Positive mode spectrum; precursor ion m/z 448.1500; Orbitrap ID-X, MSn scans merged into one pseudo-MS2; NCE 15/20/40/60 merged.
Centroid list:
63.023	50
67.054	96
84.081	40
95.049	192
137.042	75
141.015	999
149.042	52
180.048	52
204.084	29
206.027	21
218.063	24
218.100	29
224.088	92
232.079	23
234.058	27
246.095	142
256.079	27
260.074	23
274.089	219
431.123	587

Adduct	[M+H]+
Neutral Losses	H3N (ammonia) to 431.123
Diagnostic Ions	84.081 = tetrahydropyridinium (piperidine type)
Formula	C22H23F2N3O3S
Rdbe	12
Smiles	N(C(=O)C1CCCN(C(=O)c2cc(F)cc(F)c2)C1)c1sc2c(c1C(N)=O)CCCC2
